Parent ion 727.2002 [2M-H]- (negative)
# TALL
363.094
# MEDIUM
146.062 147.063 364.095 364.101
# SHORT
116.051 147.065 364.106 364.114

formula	C18H15F3N2O3
precursor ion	C36H29F6N4O6-
fragments	146.062 C9H8NO-; 116.051 C8H6N-
name	2-oxo-N-{[4-(trifluoromethoxy)phenyl]methyl}-1,2,3,4-tetrahydroquinoline-4-carboxamide
smiles	O=C1CC(C(=O)NCc2ccc(OC(F)(F)F)cc2)c2ccccc2N1
instrument	Bruker timsTOF Pro 2
collision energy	stepped 20/40/60 eV
ccs	255.2
